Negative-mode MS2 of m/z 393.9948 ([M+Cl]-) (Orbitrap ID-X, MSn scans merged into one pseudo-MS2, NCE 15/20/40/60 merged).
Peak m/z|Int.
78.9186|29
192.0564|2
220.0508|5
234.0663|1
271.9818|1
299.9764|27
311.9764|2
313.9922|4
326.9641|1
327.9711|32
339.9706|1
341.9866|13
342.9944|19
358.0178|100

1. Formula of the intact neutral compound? C16H14BrN3O2
2. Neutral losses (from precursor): ClH (hydrogen chloride) to 358.0178
3. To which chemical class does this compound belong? Organoheterocyclic compounds > Diazanaphthalenes > Benzodiazines
4. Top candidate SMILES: COc1cc2ncnc(Nc3cccc(Br)c3)c2cc1OC
